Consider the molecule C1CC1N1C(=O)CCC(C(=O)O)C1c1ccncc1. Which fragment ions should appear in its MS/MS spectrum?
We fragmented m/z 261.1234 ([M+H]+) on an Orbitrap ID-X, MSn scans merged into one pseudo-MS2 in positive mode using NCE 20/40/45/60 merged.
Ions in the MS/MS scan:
80.0493|0.323 <C5H6N+>
91.0541|0.284
96.0443|0.161 <C5H6NO+>
104.0494|0.167 <C7H6N+>
106.0650|0.233 <C7H8N+>
117.0572|0.146 <C8H7N+>
118.0650|0.218 <C8H8N+>
130.0650|0.162 <C9H8N+>
132.0807|0.591 <C9H10N+>
160.0756|0.473 <C10H10NO+>
175.0866|0.445 <C10H11N2O+>
261.1231|1.000 <C14H17N2O3+>
